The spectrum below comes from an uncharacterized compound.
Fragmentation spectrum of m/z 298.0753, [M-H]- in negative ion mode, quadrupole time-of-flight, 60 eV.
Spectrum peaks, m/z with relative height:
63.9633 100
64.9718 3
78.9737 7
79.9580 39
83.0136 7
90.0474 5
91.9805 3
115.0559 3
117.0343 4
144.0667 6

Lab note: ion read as [M-H]-, so M = 298.0753 + 1.0073 = 299.0826 Da.
formula_candidates=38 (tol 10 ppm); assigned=C13H17NO5S; error=-0.6 ppm; rdbe=6
What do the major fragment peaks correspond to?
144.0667 C6H10NO3-, loss of C7H6O2S
91.9805 CH2NO2S-, loss of C12H14O3
90.0474 C7H6-, loss of C6H10NO5S
83.0136 C4H3O2-, loss of C9H13NO3S
79.9580 O3S-, loss of C13H16NO2
78.9737 HNO2S-, loss of C13H15O3
63.9633 O2S-, loss of C13H16NO3
Matched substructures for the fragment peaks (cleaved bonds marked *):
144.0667 *N1CCOC(CC(=O)O)C1
90.0474 *Cc1ccccc1
83.0136 *CC(*)CC(=O)O
Pretty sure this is O=C(O)CC1CN(S(=O)(=O)Cc2ccccc2)CCO1 - formula checks out as C13H17NO5S.
